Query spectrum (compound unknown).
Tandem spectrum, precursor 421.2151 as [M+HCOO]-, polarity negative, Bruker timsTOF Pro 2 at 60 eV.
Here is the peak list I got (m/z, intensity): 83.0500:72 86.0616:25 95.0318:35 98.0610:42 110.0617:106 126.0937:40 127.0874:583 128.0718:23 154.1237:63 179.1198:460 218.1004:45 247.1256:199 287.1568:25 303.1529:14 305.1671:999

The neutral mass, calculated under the [M+HCOO]- assumption, is 421.2151 - 44.9982 = 376.2169 Da.
Searched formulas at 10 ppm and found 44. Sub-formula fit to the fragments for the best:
C21H29FN2O3 +1.8 ppm, 99%
C13H28N8O5 -3.6 ppm, 99%
C19H26F2N6 -4.8 ppm, 100%
C24H28N2O2 +4.8 ppm, 97%
The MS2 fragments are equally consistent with C21H29FN2O3 and with C19H26F2N6; C21H29FN2O3 is the formula (+1.8 ppm, RDBE 8).
Which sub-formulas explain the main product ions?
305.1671 C17H22FN2O2-, loss of C5H8O3
247.1256 C14H16FN2O-, loss of C8H14O4
218.1004 C13H13FNO-, loss of C9H17NO4
154.1237 C9H16NO-, loss of C13H14FNO4
127.0874 C6H11N2O-, loss of C16H19FO4
110.0617 C6H8NO-, loss of C16H22FNO4
83.0500 C5H7O-, loss of C17H23FN2O4
Likely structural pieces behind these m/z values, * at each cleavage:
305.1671 *N1CCCC(C(=O)NC2(c3ccc(F)cc3)CCOCC2)C1
154.1237 *C1CCCN(C(=O)CCC)C1
127.0874 *NC(=O)C1CCCN(*)C1
83.0500 *C1(*)CCOCC1
So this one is 1-butanoyl-N-[4-(4-fluorophenyl)oxan-4-yl]piperidine-3-carboxamide, C21H29FN2O3, with SMILES CCCC(=O)N1CCCC(C(=O)NC2(c3ccc(F)cc3)CCOCC2)C1.
